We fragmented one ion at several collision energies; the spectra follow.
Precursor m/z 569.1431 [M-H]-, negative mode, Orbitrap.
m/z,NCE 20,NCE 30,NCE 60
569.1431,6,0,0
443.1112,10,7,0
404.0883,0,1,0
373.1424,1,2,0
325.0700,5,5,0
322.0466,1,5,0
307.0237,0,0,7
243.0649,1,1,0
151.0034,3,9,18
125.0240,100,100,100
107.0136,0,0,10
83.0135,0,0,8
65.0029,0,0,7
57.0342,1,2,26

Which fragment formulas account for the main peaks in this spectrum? 443.1112 C26H19O7-; 151.0034 C7H3O4-; 125.0240 C6H5O3-; 57.0342 C3H5O-. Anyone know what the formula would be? C32H26O10. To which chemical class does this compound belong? Biflavonoids and polyflavonoids. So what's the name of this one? (-)-CHAMAEJASMENIN B. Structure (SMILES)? COc1ccc(C2Oc3cc(O)cc(O)c3C(=O)C2C2C(=O)c3c(O)cc(O)cc3OC2c2ccc(OC)cc2)cc1. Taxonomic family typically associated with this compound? Thymelaeaceae.
